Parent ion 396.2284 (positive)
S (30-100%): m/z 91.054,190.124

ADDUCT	[M+H]+
FORMULA	C23H29N3O3
DIAGNOSTIC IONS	91.054 = benzyl/tropylium
SMILES	CC(NC(=O)C(c1ccccc1)N1CCC(O)CC1)C(=O)NCc1ccccc1
INSTRUMENT	Orbitrap ID-X
COLLISION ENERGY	60% (normalized)
